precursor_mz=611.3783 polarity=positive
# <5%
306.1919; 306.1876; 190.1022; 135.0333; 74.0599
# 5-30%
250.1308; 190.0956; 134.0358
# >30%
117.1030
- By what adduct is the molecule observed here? [2M+H]+
- Neutral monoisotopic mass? 305.1852
- Deduce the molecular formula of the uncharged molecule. C15H23N5O2
- Tentative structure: CNC(=O)CCN(C)C(=O)Nc1cc(C#N)cn1C(C)(C)C
- Which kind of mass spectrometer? Bruker timsTOF Pro 2
- Energy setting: 40 eV
- CCS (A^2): 235.3
